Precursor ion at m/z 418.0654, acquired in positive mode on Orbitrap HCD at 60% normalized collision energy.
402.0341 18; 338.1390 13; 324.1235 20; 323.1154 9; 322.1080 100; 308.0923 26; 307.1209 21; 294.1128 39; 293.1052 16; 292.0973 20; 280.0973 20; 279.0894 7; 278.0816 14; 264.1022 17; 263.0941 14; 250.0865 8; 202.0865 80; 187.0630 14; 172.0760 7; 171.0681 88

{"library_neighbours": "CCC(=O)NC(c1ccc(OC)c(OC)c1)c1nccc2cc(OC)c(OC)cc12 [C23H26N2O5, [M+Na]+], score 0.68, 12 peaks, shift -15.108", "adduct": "[M+H]+", "neutral_mass": "417.0576", "formula": "C20H20BrNO4", "fragments": "322.1080 C19H16NO4+; 307.1209 C19H17NO3+; 294.1128 C18H16NO3+; 202.0865 C12H12NO2+; 171.0681 C11H9NO+", "smiles": "COc1cc(Br)c(Cc2nccc3cc(OC)c(OC)cc23)cc1OC"}
